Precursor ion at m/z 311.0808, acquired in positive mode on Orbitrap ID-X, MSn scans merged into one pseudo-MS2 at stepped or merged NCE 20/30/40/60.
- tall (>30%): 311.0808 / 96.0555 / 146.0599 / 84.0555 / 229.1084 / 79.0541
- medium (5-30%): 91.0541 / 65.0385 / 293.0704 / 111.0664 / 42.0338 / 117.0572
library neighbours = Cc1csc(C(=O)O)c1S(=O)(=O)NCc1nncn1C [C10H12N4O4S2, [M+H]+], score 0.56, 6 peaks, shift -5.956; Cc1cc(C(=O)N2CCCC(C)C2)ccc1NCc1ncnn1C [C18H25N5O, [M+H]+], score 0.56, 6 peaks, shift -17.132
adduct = [M+H]+
formula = C12H14N4O4S
precursor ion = C12H15N4O4S+
fragments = 96.0555 C4H6N3+; 84.0555 C3H6N3+; 79.0541 C6H7+
smiles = Cc1cc(S(=O)(=O)NCc2nncn2C)ccc1C(=O)O
